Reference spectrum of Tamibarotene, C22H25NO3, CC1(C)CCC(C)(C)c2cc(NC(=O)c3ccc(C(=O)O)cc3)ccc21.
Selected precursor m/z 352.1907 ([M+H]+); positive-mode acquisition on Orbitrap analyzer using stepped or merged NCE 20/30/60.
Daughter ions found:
65.0386 4
69.0698 10 C5H9+
107.0493 6 C7H7O+
111.1168 10 C8H15+
135.0807 4
139.0393 5
149.0236 100 C8H5O3+
242.0812 8 C14H12NO3+
268.0966 18 C16H14NO3+
282.1126 32 C17H16NO3+
296.1283 21 C18H18NO3+
352.1904 51 C22H26NO3+
